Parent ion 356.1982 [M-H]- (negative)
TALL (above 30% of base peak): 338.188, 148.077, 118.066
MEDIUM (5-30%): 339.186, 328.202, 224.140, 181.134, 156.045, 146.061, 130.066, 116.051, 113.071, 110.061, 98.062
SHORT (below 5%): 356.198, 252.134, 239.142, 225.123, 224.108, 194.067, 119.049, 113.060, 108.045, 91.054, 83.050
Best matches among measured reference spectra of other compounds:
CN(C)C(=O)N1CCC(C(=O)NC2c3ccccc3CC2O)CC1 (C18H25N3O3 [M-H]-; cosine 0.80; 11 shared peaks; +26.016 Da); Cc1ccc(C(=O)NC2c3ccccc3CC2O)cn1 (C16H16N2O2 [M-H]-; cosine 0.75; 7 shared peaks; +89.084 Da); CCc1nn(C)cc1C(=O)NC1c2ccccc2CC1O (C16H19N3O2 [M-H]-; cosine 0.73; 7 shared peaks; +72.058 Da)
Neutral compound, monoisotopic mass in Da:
357.2052
Candidate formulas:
C20H27N3O3 (+0.7 ppm), C14H33Cl2N5O (-2.1 ppm), C15H25F2N7O (-9.5 ppm); 39 CHNOPSFCl formulas within 10 ppm
What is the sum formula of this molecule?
C20H27N3O3
Identify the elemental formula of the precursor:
C20H26N3O3-
Propose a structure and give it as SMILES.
O=C(NC1c2ccccc2CC1O)C1CCN(C(=O)N2CCCC2)CC1
Instrument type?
Bruker timsTOF Pro 2
Energy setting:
40 eV
Collision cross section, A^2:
195.9
